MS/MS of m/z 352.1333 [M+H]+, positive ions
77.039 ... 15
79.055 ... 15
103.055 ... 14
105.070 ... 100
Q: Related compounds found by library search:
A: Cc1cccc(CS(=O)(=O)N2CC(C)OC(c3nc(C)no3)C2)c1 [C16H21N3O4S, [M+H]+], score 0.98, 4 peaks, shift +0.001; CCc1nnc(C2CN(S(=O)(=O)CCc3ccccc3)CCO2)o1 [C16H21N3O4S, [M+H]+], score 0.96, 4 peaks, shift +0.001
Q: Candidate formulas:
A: C16H21N3O4S (+2.1 ppm), C19H18ClN5 (+2.7 ppm), C14H23F2N3OS2 (+2.7 ppm), C13H25N3O4S2 (-7.5 ppm), C14H20F3N3O2S (+9.1 ppm); 75 CHNOPSFCl formulas within 10 ppm
Q: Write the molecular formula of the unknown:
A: C16H21N3O4S
Q: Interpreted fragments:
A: 105.070 C8H9+, 103.055 C8H7+, 79.055 C6H7+, 77.039 C6H5+
Q: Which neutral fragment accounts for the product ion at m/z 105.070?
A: C8H13N3O4S
Q: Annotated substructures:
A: sulfonamide, benzene ring
Q: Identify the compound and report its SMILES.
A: C1(c2nc(C)no2)CCC(CNS(=O)(=O)Cc2cccc(C)c2)O1
Q: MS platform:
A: Bruker timsTOF Pro 2
Q: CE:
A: 60 eV
Q: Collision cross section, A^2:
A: 175.5
